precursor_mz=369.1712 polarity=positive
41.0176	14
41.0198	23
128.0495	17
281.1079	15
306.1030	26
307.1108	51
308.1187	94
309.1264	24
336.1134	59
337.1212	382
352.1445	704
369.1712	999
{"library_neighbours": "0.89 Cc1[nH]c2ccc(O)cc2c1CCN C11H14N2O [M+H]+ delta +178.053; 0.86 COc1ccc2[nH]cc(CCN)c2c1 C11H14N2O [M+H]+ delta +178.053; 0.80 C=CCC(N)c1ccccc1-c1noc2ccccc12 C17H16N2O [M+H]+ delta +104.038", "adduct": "[M+H]+", "formula": "C23H20N4O", "fragments": "352.1445 C23H18N3O+, 337.1212 C22H15N3O+, 336.1134 C22H14N3O+, 308.1187 C21H14N3+", "rdbe": "16", "class": "Quinoline carboxamides", "smiles": "Cc1ccc(Nc2c(C(N)=O)cnc3cc(-c4ccncc4)ccc23)cc1C", "name": "cFMS Receptor Inhibitor II", "instrument": "Orbitrap ID-X, MSn scans merged into one pseudo-MS2", "collision_energy": "NCE 15/20/40/45/60 merged"}
